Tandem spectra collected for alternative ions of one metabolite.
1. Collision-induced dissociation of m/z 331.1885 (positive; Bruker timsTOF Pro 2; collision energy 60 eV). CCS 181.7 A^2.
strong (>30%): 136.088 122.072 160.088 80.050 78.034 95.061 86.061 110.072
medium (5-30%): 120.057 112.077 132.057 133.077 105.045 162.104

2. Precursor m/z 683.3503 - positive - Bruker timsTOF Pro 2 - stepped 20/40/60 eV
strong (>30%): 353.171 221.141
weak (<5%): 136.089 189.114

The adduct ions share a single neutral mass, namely 330.1812 from 331.1885 as [M+H]+, 330.1805 from 683.3503 as [2M+Na]+.
Composition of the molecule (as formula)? C16H22N6O2. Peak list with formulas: from the [2M+Na]+ precursor, 353.171 C16H22N6NaO2+; 221.141 C11H17N4O+. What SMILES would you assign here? COC1CC(c2nc(C3CC3)n[nH]2)N(Cc2noc(C3CC3)n2)C1.
